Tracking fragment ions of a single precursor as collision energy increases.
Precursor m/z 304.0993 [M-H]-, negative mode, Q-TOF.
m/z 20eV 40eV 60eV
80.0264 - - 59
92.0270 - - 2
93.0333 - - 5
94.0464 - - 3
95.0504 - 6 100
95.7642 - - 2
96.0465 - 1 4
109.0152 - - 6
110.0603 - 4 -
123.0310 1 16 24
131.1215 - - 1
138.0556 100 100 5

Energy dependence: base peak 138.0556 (C7H8NO2-) at low CE -> 95.0504 (C6H7O-) at high CE.
1. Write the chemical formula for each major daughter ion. 138.0556 C7H8NO2-, 123.0310 C6H5NO2-, 95.0504 C6H7O-, 80.0264 C5H4O-
2. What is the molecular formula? C16H16FNO4
3. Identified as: 3-[(2-ethylfuran-3-yl)formamido]-2-(4-fluorophenyl)propanoic acid
4. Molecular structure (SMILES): CCc1occc1C(=O)NCC(C(=O)O)c1ccc(F)cc1
